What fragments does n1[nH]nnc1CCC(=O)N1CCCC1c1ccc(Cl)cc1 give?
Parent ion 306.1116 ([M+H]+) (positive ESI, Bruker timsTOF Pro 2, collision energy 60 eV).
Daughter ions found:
| m/z | rel. int. |
|---|---|
| 129.070 | 100 |
| 130.078 | 85 |
| 125.016 | 85 |
| 115.055 | 63 |
| 128.062 | 55 |
| 127.054 | 21 |
| 89.039 | 11 |
| 103.054 | 6 |
| 165.048 | 5 |
| 102.047 | 3 |
| 137.016 | 3 |
